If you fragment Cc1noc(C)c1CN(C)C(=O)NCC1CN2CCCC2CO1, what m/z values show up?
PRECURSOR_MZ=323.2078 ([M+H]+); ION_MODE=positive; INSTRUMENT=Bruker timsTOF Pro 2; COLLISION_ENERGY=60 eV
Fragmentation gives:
# Peak m/z	intensity	annotation
183.113	44	C9H15N2O2+
165.101	3	C9H13N2O+
140.107	38	C8H14NO+
138.092	31	C8H12NO+
126.093	6	C7H12NO+
122.097	25	C8H12N+
120.082	4	C8H10N+
114.092	24	C6H12NO+
110.096	9	C7H12N+
110.060	25	C6H8NO+
108.081	4	C7H10N+
98.097	26	C6H12N+
96.081	36	C6H10N+
84.081	26	C5H10N+
83.073	6	C5H9N+
82.065	4	C5H8N+
82.029	4	C4H4NO+
70.065	7	C4H8N+
68.050	100	C4H6N+
67.054	4	C5H7+
Collision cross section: 168.2
